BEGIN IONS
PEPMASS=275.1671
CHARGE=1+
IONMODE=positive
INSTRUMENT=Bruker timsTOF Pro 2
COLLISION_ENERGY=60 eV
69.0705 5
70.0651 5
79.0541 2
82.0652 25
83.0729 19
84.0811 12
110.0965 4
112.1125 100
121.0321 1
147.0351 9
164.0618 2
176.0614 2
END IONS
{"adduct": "[M+H]+", "candidate_formulas": "C14H26O3S (-1.6 ppm), C15H19FN4 (+1.6 ppm), C9H21F3N4O2 (-6.7 ppm), C10H22N6OS (+8.2 ppm); 7 CHNOPSFCl formulas within 10 ppm", "formula": "C15H19FN4", "fragments": "112.1125 C7H14N+, 83.0729 C5H9N+, 82.0652 C5H8N+", "diagnostic_ions": "84.0811 = tetrahydropyridinium (piperidine type)", "groups": "tertiary amine; benzene ring; piperidine; pyrimidine; aryl fluoride", "name": "5-fluoro-N-[(1-methylpiperidin-4-yl)methyl]quinazolin-4-amine", "smiles": "CN1CCC(CNc2ncnc3cccc(F)c23)CC1"}
